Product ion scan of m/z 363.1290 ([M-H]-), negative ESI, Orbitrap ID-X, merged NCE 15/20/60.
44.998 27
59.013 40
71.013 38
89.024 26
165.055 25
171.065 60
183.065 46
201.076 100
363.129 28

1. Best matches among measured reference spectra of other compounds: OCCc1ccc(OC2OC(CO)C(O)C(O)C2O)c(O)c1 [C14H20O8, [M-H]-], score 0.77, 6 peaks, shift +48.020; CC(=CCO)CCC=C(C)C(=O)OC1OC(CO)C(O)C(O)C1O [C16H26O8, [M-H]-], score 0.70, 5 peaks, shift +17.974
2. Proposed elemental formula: C15H24O10
3. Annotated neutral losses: C6H10O5 (an anhydrohexose) to 201.076; C6H12O6 (a hexose) to 183.065
4. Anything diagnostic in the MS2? 59.013 = acetate or sugar cross-ring ion
5. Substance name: Dihydrocatalpol
6. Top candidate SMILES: C1(OC2OC(CO)C(O)C(O)C2O)OCCC2C(O)C3OC3(CO)C12
